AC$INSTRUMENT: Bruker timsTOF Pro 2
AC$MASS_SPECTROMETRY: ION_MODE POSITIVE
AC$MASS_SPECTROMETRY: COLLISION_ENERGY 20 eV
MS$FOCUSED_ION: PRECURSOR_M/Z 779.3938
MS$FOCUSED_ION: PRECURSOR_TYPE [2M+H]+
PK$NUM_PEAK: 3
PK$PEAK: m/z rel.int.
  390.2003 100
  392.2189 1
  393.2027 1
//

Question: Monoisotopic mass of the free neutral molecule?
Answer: 389.1926
Question: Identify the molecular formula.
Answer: C18H26F3N3O3
Question: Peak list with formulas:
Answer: 390.2003 C18H27F3N3O3+
